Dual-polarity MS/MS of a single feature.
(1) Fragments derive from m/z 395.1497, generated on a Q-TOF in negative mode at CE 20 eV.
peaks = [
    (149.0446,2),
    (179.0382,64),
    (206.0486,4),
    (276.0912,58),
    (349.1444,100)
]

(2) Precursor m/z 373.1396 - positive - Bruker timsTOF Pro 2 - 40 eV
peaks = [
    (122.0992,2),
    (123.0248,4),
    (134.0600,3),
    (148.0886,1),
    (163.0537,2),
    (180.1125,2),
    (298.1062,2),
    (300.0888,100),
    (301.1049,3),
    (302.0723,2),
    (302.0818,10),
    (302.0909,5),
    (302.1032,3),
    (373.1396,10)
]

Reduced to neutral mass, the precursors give 350.1515 from 395.1497 as [M+HCOO]-; 350.1504 from 373.1396 as [M+Na]+.
Formula	C17H23ClN4O2
Fragments	from the [M+Na]+ precursor, 302.1032 C14H18ClN3NaO+, 302.0818 C16H15ClN2O2+, 300.0888 C16H15ClN3O+
Smiles	CNC(=O)CC1(O)CCCN(Cc2nc3ccc(Cl)cc3n2C)C1
